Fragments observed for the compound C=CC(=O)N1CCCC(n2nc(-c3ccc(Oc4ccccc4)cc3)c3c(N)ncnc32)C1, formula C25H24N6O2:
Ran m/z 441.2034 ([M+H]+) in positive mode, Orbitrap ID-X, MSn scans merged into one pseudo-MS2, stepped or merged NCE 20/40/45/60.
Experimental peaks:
55.0177 = 33, 56.0493 = 6, 65.0384 = 5, 84.0804 = 86, 138.0911 = 100, 181.0507 = 5, 304.1190 = 33, 441.2030 = 39
